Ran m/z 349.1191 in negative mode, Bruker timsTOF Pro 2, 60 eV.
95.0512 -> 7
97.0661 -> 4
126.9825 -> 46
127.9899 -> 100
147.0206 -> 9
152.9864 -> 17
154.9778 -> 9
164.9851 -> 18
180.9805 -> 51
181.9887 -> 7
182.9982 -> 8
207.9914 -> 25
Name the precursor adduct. [M-H]-
If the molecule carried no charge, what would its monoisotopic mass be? 350.1258
Which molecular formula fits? C15H19ClN6O2
Peak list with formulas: 180.9805 C7H2ClN2O2-, 164.9851 C7H2ClN2O-, 152.9864 C6H2ClN2O-, 147.0206 C7H3N2O2-, 127.9899 C5H3ClNO-
Proposed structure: Cn1nnnc1CNC(=O)c1cnc(OC2CCCCC2)c(Cl)c1
